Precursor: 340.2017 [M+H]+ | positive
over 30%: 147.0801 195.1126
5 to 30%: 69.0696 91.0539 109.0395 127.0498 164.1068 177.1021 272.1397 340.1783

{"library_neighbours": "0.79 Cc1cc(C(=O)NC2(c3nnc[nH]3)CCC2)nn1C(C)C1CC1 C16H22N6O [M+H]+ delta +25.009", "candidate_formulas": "C20H25N3O2 (-0.7 ppm), C17H29ClF3N (+1.1 ppm), C15H26ClN7 (+1.8 ppm), C15H28F3N3S (-3.5 ppm), C17H26FN3O3 (-4.1 ppm); 13 CHNOPSFCl formulas within 5 ppm", "formula": "C20H25N3O2", "groups": "amide, methoxy, benzene ring, pyrazole", "smiles": "COc1ccc(C2(NC(=O)c3cc(C)n(C(C)C4CC4)n3)CC2)cc1", "instrument": "Orbitrap ID-X", "collision_energy": "NCE 20%"}
